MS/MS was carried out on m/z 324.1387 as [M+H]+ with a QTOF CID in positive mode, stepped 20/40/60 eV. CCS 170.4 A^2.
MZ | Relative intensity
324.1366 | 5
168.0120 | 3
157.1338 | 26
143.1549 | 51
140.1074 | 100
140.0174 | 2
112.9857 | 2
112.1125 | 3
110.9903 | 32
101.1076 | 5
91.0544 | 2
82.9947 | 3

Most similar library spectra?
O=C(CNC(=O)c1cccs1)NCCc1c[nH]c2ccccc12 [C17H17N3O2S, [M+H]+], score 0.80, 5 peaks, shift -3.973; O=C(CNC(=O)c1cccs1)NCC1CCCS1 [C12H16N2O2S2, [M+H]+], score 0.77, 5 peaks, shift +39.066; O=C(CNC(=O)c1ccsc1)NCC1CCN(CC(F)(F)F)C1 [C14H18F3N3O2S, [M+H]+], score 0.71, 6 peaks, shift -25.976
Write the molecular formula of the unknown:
C15H21N3O3S
What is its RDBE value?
7
Which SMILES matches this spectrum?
O=C(CNC(=O)c1ccsc1)NCCN1CCCCCC1=O
Exam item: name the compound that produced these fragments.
N-[2-(2-oxoazepan-1-yl)ethyl]-2-[(thiophen-3-yl)formamido]acetamide
